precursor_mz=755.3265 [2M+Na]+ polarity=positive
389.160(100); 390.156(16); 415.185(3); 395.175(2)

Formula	C20H22N4O3
Rdbe	12
Instrument	Bruker timsTOF Pro 2
Collision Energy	20 eV
Ccs	267.7
